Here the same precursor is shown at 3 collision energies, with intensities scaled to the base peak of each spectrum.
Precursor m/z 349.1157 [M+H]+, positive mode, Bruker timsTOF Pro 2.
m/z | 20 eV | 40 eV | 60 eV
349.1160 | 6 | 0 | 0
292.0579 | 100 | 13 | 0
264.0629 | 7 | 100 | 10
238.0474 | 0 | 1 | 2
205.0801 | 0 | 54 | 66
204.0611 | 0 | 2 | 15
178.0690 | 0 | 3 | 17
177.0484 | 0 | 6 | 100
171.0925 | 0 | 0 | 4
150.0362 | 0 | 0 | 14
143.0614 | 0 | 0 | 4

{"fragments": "292.0579 C13H14N3OS2+, 264.0629 C12H14N3S2+", "formula": "C16H20N4OS2", "smiles": "CC(Sc1nc(N)c2c3c(sc2n1)CCCC3)C(=O)NC1CC1"}
